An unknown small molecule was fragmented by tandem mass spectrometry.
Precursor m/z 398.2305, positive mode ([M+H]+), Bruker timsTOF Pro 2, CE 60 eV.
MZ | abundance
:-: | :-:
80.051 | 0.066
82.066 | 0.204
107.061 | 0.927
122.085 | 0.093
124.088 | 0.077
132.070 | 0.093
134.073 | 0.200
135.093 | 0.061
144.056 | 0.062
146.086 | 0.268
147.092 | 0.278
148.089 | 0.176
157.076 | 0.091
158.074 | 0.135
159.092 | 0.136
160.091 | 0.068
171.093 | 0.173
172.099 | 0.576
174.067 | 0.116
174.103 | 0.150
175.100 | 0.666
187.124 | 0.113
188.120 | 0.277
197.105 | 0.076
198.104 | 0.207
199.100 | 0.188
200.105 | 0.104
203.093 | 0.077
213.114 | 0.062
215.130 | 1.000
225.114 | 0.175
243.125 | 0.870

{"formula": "C20H27N7O2", "smiles": "Cc1cc(C)nc(-n2cc(C(=O)N3CCC4C(C3)NC(=O)N4C)c(C(C)C)n2)n1"}
